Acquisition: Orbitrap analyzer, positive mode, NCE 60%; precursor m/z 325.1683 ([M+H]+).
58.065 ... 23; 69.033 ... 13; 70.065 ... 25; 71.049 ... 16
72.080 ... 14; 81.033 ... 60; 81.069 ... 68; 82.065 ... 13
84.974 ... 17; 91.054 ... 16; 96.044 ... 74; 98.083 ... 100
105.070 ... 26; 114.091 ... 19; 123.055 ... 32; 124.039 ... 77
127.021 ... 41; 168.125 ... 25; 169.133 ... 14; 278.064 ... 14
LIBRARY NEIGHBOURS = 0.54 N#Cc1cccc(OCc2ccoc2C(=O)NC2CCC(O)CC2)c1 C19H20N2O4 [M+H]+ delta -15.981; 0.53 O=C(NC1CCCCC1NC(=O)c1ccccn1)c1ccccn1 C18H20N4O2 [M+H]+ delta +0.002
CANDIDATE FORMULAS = C14H28O6S (+1.1 ppm), C15H24N4O2S (-3.0 ppm), C13H18F2N8 (-3.8 ppm); 15 CHNOPSFCl formulas within 5 ppm
FORMULA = C15H24N4O2S
FRAGMENTS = 168.125 C9H16N2O+; 123.055 C6H7N2O+; 105.070 C8H9+; 98.083 C5H10N2+; 96.044 C5H6NO+; 81.069 C6H9+; 81.033 C5H5O+; 70.065 C4H8N+
GROUPS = amide; tertiary amine
SMILES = CCCc1nnsc1C(=O)N1CCCN(C2CCOC2)CC1
